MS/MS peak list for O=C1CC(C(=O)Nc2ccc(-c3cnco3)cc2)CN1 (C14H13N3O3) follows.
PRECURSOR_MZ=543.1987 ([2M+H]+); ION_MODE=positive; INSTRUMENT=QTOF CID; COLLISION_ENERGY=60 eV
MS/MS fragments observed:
• 84.044, 35 <C4H6NO+>
• 116.048, 6
• 118.067, 7 <C8H8N+>
• 133.077, 7 <C8H9N2+>
• 144.067, 5
• 161.071, 69 <C9H9N2O+>
• 172.077, 4 <C11H10NO+>
• 198.053, 6
• 200.073, 8 <C12H10NO2+>
• 215.082, 54
• 225.066, 13
• 243.077, 100 <C13H11N2O3+>
• 255.077, 15 <C14H11N2O3+>
• 272.104, 66 <C14H14N3O3+>
